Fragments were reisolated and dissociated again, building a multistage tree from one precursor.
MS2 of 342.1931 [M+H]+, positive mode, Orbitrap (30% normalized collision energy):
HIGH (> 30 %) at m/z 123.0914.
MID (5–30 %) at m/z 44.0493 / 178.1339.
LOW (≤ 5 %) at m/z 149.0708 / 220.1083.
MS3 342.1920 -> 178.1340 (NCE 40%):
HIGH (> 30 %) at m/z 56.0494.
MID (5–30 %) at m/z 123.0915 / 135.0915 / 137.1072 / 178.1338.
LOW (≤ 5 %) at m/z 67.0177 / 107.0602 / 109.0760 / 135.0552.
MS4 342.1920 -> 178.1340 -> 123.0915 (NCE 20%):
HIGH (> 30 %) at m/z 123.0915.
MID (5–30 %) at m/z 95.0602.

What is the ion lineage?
C18H24N5O2+ -(C8H8N2O2)-> C10H16N3+ -(C3H5N)-> C7H11N2+
Formula: C18H23N5O2
Smiles: CCn1cnc2c1CCN(C(C)C(=O)Nc1ccc(C(N)=O)cc1)C2
